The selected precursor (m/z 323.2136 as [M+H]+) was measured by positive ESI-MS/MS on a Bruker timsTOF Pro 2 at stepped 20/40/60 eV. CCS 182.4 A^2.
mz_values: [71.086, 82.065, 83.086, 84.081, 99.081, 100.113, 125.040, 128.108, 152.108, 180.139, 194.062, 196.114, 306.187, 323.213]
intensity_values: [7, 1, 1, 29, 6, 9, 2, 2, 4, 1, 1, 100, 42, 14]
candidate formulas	C19H31O2P (+0.5 ppm), C18H27FN2O2 (+2.1 ppm), C17H32ClFO2 (-3.6 ppm), C16H26F4N2 (+9.7 ppm); 17 CHNOPSFCl formulas within 10 ppm
formula	C18H27FN2O2
diagnostic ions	84.081 = tetrahydropyridinium (piperidine type)
smiles	CCC(CC)(CN)C(=O)N1CCC(Oc2ccc(F)cc2)CC1
